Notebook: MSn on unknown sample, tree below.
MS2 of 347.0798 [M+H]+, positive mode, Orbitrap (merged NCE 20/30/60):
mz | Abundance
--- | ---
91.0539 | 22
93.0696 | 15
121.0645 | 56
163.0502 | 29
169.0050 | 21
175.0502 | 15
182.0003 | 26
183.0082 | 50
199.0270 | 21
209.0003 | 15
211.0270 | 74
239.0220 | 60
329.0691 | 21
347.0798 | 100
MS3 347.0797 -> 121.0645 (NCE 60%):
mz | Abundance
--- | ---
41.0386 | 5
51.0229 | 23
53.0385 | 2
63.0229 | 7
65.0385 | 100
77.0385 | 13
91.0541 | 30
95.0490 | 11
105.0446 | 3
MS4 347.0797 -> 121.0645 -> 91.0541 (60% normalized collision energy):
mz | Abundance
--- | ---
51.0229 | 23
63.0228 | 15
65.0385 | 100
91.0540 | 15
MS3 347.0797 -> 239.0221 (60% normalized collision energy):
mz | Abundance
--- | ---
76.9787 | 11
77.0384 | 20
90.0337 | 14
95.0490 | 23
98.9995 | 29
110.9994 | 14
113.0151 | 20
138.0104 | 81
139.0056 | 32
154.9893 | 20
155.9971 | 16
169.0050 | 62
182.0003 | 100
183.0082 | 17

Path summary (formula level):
C17H16ClN2O4+ -(C9H7ClN2O3)-> C8H9O+ -(CH2O)-> C7H7+
C17H16ClN2O4+ -(C7H8O)-> C10H8ClN2O3+
Elemental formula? C17H15ClN2O4
What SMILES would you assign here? Cc1ccc(OCC(=O)NN=Cc2cc3c(cc2Cl)OCO3)cc1
